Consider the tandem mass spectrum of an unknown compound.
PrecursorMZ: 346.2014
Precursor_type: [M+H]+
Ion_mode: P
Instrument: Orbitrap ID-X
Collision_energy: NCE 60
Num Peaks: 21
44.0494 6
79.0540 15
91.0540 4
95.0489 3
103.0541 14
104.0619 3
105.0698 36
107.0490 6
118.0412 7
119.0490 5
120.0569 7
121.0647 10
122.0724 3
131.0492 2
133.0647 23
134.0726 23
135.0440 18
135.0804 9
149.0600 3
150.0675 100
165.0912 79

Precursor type [M+H]+; M(neutral) = 346.2014 - 1.0073 = 345.1941 Da.
Mass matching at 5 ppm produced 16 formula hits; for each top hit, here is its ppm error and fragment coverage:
C20H27NO4 +0.3 ppm, 100%
C13H27N7O2S -1.7 ppm, 99%
C15H28ClN5O2 +2.8 ppm, 81%
C14H28N5O3P +3.3 ppm, 99%
C13H24FN7O3 +4.8 ppm, 99%
Result: C20H27NO4 (+0.3 ppm, RDBE 8). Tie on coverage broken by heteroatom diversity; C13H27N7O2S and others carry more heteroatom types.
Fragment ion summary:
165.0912 C10H13O2+, loss of C10H15NO2
150.0675 C9H10O2+, loss of C11H18NO2
134.0726 C9H10O+, loss of C11H18NO3
133.0647 C9H9O+, loss of C11H19NO3
105.0698 C8H9+, loss of C12H19NO4
Name: Bevantolol; Formula: C20H27NO4; SMILES: COc1ccc(CCNCC(O)COc2cccc(C)c2)cc1OC
Name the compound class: Benzene and substituted derivatives / Methoxybenzenes
